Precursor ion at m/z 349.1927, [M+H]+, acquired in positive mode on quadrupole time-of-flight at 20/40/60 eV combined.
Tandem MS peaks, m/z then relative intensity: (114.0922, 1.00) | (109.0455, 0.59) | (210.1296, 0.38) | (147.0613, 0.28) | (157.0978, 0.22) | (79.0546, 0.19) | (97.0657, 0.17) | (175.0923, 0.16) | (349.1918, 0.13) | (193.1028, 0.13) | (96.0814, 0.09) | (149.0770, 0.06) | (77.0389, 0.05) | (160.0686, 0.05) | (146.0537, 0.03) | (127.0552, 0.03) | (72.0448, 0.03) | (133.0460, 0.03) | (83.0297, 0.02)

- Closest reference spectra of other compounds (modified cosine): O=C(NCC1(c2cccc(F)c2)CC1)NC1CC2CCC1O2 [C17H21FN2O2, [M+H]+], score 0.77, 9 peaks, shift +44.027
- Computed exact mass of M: 348.1849
- Composition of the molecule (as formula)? C19H25FN2O3
- Write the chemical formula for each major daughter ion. 210.1296 C12H17FNO+; 157.0978 C7H13N2O2+; 147.0613 C10H8F+; 114.0922 C6H12NO+; 109.0455 C7H6F+
- What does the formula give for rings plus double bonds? 8
- Enter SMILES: O=C(NC1CC2CCC1O2)NC1(Cc2ccc(F)cc2)CCOCC1
- State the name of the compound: 1-{4-[(4-fluorophenyl)methyl]oxan-4-yl}-3-[(1S,2R,4R)-7-oxabicyclo[2.2.1]heptan-2-yl]urea
